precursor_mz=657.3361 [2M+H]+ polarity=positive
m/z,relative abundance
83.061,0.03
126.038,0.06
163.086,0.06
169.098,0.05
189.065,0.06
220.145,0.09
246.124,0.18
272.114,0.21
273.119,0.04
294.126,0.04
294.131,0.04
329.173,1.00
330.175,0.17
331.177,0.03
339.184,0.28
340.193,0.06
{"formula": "C16H20N6O2", "precursor_ion": "C32H41N12O4+", "rdbe": "10", "name": "(2S,3S)-1-cyclopropyl-2-(1-methyl-1H-imidazol-2-yl)-6-oxo-N-(1H-pyrazol-4-yl)piperidine-3-carboxamide", "smiles": "c1cnc(C2C(C(=O)Nc3cn[nH]c3)CCC(=O)N2C2CC2)n1C", "instrument": "Bruker timsTOF Pro 2", "collision_energy": "stepped 20/40/60 eV", "ccs": "247.1"}
